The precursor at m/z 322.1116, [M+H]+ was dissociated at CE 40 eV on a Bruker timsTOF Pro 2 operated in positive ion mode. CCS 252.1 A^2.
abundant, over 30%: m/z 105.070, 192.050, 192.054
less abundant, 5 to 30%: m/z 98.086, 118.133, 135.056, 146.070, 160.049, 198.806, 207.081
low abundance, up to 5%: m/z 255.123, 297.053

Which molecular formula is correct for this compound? C16H19NO4S
Major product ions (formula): 146.070 C10H10O+; 105.070 C8H9+
Substructure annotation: methoxy, sulfonamide, benzene ring, pyrrolidine, furan
Molecular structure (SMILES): COc1ccccc1C1CCCN1S(=O)(=O)c1ccc(C)o1
